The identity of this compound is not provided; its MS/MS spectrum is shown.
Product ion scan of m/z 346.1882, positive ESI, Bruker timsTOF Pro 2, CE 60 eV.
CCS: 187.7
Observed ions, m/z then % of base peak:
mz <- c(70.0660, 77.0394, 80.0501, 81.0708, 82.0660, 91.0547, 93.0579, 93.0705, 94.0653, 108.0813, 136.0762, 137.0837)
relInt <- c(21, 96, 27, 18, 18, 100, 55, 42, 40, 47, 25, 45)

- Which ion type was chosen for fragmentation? [M+H]+
- Neutral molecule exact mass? 345.1801
- For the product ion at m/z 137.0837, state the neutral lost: C11H15NO3
- Indicative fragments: 70.0660 = pyrrolinium (proline/pyrrolidine immonium)
- What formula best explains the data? C17H23N5O3
- Substructure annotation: amide, phenol, methoxy, pyridine, pyrrolidine
- Molecular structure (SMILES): CC(C)c1cc(C(=O)N2CC(OC)C(c3cn(C)nn3)C2)cc(O)n1
